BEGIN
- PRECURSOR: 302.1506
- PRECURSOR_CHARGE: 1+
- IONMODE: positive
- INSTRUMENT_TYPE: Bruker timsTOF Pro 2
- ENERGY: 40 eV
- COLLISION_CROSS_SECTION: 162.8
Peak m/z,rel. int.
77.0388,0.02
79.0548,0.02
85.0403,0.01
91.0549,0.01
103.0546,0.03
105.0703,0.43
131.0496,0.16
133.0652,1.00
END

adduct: [M+H]+
formula: C16H19N3O3
fragments: 133.0652 C9H9O+, 131.0496 C9H7O+, 105.0703 C8H9+
diagnostic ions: 77.0388 = phenyl
rdbe: 9
groups: amide; benzene ring
smiles: Cc1noc(C(C)NC(=O)CC2CCOc3ccccc32)n1
